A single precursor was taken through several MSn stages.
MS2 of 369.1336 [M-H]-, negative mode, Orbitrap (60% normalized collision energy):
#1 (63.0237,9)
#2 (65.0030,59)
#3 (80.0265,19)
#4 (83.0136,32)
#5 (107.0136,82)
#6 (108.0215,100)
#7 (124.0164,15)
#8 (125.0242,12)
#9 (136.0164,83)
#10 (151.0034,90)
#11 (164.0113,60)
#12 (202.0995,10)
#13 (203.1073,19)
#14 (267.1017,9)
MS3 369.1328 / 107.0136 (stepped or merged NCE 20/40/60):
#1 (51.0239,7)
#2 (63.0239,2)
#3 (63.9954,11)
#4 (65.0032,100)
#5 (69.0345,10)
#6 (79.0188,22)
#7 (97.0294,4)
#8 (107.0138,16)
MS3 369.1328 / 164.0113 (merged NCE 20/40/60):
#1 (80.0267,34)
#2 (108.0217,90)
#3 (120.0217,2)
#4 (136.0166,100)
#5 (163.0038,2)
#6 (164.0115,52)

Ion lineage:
C21H21O6-, minus C15H18O4 gives C6H3O2-
C21H21O6-, minus C13H17O2 gives C8H4O4-
Q: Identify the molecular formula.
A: C21H22O6
Q: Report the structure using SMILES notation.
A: C1(=O)CC(c2cc(CC=C(C)C)c(O)c(OC)c2)Oc2cc(O)cc(O)c21
Q: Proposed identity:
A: 5'-Prenylhomoeriodictyol
